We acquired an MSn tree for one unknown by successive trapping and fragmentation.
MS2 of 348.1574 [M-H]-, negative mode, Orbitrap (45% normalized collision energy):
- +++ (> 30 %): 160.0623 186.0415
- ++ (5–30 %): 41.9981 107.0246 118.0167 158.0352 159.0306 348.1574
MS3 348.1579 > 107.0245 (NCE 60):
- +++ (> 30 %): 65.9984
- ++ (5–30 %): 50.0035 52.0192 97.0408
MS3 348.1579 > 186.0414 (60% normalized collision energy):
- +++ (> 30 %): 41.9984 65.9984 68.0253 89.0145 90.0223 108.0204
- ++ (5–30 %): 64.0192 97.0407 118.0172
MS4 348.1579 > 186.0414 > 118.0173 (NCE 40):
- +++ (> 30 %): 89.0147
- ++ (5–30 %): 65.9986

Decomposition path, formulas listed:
C18H18N7O- -(C10H14N2)-> C8H4N5O- -(C2H2N3)-> C6H2N2O-
formula	C18H19N7O
smiles	O=C(Nc1ccc(-n2nccn2)nc1)N1CCC(c2cccnc2)CC1
